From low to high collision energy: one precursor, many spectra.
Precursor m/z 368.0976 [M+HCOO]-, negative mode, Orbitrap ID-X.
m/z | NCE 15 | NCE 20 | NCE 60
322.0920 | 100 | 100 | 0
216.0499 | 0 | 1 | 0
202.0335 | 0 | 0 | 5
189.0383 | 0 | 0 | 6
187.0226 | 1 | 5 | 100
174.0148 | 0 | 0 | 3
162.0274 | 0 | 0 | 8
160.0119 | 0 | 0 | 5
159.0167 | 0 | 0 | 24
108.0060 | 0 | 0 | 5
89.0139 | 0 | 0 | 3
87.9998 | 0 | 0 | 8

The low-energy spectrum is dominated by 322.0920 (C14H11F3N5O-), the high-energy spectrum by 187.0226 (C6H2F3N4-).
{"fragments": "322.0920 C14H11F3N5O-; 187.0226 C6H2F3N4-", "formula": "C14H12F3N5O", "smiles": "OC(CNc1ccc2nnc(C(F)(F)F)n2n1)c1ccccc1", "name": "1-phenyl-2-{[3-(trifluoromethyl)-[1,2,4]triazolo[4,3-b]pyridazin-6-yl]amino}ethan-1-ol"}
